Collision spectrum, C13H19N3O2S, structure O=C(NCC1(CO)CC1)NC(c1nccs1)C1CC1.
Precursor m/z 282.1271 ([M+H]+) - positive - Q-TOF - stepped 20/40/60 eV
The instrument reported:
98.007	5
105.058	2
123.014	27
136.022	22
138.038	100
155.064	6
181.044	6
CCS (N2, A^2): 164.5
